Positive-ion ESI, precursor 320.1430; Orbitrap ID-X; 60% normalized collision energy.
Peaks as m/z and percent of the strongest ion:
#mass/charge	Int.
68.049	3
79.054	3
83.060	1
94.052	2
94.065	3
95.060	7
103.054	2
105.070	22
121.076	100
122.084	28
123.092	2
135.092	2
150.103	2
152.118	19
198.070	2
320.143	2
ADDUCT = [M+H]+
FORMULA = C16H21N3O2S
SMILES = Cc1cnn(CC2CN(S(=O)(=O)CCc3ccccc3)C2)c1
